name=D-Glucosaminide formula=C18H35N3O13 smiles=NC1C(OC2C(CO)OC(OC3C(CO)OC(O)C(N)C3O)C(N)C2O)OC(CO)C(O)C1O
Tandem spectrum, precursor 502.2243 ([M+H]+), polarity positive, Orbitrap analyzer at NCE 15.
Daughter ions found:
45.0334 = 59 <C2H5O+>
89.0595 = 96 <C4H9O2+>
102.0673 = 37 <C5H10O2+>
133.0858 = 100 <C6H13O3+>
162.0761 = 83 <C6H12NO4+>
177.1123 = 38 <C8H17O4+>
323.1459 = 57 <C12H23N2O8+>
